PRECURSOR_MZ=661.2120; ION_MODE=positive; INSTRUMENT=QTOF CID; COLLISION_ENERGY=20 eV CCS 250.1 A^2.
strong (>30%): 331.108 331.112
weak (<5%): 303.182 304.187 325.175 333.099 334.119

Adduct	[2M+H]+
Neutral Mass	330.1038
Formula	C17H18N2O3S
Precursor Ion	C34H37N4O6S2+
Rdbe	10
